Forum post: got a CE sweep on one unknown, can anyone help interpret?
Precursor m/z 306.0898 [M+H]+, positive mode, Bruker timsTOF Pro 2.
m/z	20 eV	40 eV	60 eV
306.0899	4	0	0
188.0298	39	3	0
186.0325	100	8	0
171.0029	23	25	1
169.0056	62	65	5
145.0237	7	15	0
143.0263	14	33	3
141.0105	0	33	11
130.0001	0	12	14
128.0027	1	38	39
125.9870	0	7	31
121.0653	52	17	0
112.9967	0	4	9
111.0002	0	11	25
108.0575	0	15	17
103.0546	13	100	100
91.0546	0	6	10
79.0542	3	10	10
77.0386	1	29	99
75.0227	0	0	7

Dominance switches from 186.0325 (C8H9ClNO2+) to 103.0546 (C8H7+) across the collision energy range.
1. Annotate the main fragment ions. 186.0325 C8H9ClNO2+; 169.0056 C8H6ClO2+; 143.0263 C7H8ClO+; 141.0105 C7H6ClO+; 128.0027 C6H5ClO+; 125.9870 C6H3ClO+; 121.0653 C8H9O+; 111.0002 C6H4Cl+
2. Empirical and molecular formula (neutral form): C16H16ClNO3
3. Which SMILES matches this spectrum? COc1cc(C(=O)NC(CO)c2ccccc2)ccc1Cl
